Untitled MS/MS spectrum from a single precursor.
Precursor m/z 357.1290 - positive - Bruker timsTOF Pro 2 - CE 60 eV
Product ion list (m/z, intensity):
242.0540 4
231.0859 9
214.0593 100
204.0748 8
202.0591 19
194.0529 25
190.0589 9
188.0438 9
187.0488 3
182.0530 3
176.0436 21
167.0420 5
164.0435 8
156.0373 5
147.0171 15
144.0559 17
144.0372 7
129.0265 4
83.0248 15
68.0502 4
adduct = [M+H]+
formula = C14H15F3N6O2
smiles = CC(=O)NC1(c2nc(C)no2)CCN(c2nccc(C(F)(F)F)n2)C1
name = N-[3-(3-methyl-1,2,4-oxadiazol-5-yl)-1-[4-(trifluoromethyl)pyrimidin-2-yl]pyrrolidin-3-yl]acetamide
